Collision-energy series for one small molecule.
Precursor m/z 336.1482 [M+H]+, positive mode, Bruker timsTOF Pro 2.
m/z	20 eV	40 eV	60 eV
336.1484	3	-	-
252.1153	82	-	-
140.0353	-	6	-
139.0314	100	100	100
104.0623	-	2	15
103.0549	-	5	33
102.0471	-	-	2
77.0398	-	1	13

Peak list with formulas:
252.1153 C14H19ClNO+, 139.0314 C8H8Cl+, 104.0623 C8H8+, 103.0549 C8H7+, 77.0398 C6H5+
What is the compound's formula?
C17H22ClN3O2
Proposed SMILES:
Cc1noc(C(NCc2ccc(Cl)cc2C)C2CCOCC2)n1
